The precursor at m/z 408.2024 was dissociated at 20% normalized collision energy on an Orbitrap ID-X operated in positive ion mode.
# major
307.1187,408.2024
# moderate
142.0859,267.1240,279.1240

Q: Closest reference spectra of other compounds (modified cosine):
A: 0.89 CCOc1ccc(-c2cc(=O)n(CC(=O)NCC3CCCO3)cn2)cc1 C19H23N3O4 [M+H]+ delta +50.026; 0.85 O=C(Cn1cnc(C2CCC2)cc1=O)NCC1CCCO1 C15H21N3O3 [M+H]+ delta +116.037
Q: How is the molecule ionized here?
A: [M+H]+
Q: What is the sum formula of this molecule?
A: C22H25N5O3
Q: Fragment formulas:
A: 307.1187 C17H15N4O2+; 267.1240 C15H15N4O+; 142.0859 C7H12NO2+
Q: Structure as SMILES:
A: Cc1cc(C)n(-c2nc(-c3ccccc3)cc(=O)n2CC(=O)NCC2CCCO2)n1
